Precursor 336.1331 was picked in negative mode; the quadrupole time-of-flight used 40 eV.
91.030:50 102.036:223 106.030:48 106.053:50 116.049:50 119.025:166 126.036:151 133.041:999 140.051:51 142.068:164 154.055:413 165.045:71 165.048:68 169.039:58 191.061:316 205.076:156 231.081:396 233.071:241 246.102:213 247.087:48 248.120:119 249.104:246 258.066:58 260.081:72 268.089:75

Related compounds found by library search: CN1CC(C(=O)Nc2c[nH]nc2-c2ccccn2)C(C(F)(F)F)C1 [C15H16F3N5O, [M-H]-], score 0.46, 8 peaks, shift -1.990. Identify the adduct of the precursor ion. [M-H]-. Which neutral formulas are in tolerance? C17H18F3N3O (+0.5 ppm), C11H20F5N3O3 (-6.2 ppm), C19H19N3O3 (-6.7 ppm), C12H19N9OS (-8.8 ppm), C15H26ClFNO2P (+8.9 ppm); 50 CHNOPSFCl formulas within 10 ppm. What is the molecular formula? C17H18F3N3O. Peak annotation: 249.104 C16H13N2O-; 233.071 C15H9N2O-; 191.061 C13H7N2-; 154.055 C7H7FN2O-; 142.068 C7H9FNO-. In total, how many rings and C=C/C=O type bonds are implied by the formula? 9. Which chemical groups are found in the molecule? amide; tertiary amine; nitrile; benzene ring; pyrrolidine; trifluoromethyl. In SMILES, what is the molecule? CN1CC(C(=O)NC2(c3cccc(C#N)c3)CC2)C(C(F)(F)F)C1.
